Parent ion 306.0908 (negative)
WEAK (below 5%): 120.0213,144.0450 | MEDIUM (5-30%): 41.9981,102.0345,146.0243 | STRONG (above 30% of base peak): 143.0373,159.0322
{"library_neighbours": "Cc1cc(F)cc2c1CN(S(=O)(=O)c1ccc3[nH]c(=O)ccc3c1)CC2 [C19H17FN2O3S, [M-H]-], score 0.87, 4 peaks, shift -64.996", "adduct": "[M-H]-", "neutral_mass": "307.0991", "candidate_formulas": "C17H13F4N (-1.1 ppm), C14H17N3O3S (-3.2 ppm), C12H11F2N7O (-4.0 ppm); 23 CHNOPSFCl formulas within 5 ppm", "formula": "C14H17N3O3S", "diagnostic_ions": "41.9981 = cyanate", "class": "Organoheterocyclic compounds > Isoquinolines and derivatives > Isoquinolones and derivatives", "smiles": "O=c1[nH]ccc2c(S(=O)(=O)N3CCCNCC3)cccc12", "name": "Hydroxyfasudil", "instrument": "Orbitrap ID-X", "collision_energy": "NCE 60"}
